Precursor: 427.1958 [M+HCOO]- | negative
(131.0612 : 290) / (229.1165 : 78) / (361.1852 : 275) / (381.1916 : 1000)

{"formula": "C19H25F3N4O", "neutral_losses": "CH2O2 (formic acid from the adduct) to 381.1916", "smiles": "Cn1c(C(C)(C)NC(=O)C2CCCN(CC(F)(F)F)C2)nc2ccccc21", "name": "N-[2-(1-methyl-1H-1,3-benzodiazol-2-yl)propan-2-yl]-1-(2,2,2-trifluoroethyl)piperidine-3-carboxamide", "instrument": "Bruker timsTOF Pro 2", "collision_energy": "stepped 20/40/60 eV", "ccs": "200.4"}
